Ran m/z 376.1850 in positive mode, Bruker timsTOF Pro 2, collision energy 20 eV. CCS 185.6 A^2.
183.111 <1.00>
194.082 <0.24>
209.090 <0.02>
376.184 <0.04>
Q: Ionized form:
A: [M+H]+
Q: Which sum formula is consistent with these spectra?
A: C17H24F3N3O3
Q: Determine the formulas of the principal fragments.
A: 194.082 C10H12NO3+; 183.111 C7H14F3N2+
Q: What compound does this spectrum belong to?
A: methyl 2-ethyl-4-methyl-5-[4-(2,2,2-trifluoroethyl)-1,4-diazepane-1-carbonyl]-1H-pyrrole-3-carboxylate
Q: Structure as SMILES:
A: CCc1[nH]c(C(=O)N2CCCN(CC(F)(F)F)CC2)c(C)c1C(=O)OC
